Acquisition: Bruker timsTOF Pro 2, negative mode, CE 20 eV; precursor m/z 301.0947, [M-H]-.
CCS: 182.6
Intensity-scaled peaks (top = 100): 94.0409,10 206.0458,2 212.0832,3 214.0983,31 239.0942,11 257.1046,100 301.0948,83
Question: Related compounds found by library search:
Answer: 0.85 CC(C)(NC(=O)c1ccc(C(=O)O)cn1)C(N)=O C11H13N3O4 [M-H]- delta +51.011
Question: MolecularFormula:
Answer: C14H14N4O4
Question: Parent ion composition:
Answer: C14H13N4O4-
Question: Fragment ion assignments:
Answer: 257.1046 C13H13N4O2-; 239.0942 C13H11N4O-; 214.0983 C12H12N3O-; 94.0409 C4H4N3-
Question: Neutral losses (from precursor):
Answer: CO2 (carbon dioxide) to 257.1046
Question: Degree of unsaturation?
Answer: 10
Question: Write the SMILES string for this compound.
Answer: COCc1cc(NC(=O)c2nccnc2N)cc(C(=O)O)c1
Question: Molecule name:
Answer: 3-(3-aminopyrazine-2-amido)-5-(methoxymethyl)benzoic acid
